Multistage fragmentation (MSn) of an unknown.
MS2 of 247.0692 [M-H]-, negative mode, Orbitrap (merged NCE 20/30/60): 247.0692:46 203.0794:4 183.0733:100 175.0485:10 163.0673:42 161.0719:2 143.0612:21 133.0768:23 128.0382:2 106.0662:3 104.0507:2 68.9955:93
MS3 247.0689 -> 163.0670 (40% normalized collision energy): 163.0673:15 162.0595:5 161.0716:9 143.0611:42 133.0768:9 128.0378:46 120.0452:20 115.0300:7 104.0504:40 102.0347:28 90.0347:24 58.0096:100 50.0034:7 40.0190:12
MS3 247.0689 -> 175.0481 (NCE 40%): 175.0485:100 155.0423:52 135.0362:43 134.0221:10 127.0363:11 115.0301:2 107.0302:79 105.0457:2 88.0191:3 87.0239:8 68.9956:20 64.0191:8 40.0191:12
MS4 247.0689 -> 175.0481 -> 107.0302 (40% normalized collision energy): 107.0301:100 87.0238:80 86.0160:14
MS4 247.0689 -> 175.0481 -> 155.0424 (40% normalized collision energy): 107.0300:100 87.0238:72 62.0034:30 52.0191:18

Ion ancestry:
C10H10F3N2O2- -(CH2F2O2)-> C9H8FN2-
C10H10F3N2O2- -(C3H4O2)-> C7H6F3N2- -(FH)-> C7H5F2N2-
Q: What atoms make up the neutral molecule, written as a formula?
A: C10H11F3N2O2
Q: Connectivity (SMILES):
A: CC(C(=O)O)n1nc(C(F)(F)F)c2c1CCC2
